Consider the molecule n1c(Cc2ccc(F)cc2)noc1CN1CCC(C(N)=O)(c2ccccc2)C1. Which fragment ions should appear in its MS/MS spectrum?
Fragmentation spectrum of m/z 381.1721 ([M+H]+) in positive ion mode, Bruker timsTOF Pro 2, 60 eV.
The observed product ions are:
+++ [30-100%]	146.0972
++ [5-30%]	91.0549 / 105.0704 [C8H9+] / 109.0453 [C7H6F+] / 115.0549 / 117.0706 / 129.0705 / 158.0972
